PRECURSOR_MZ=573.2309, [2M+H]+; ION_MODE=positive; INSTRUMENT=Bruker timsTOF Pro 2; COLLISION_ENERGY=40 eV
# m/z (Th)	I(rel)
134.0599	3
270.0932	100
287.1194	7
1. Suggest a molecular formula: C16H15FN2O2
2. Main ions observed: 287.1194 C16H16FN2O2+, 134.0599 C8H8NO+
3. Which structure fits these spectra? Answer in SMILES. Cc1ccc(F)cc1C(=O)NCc1cccc(C(N)=O)c1
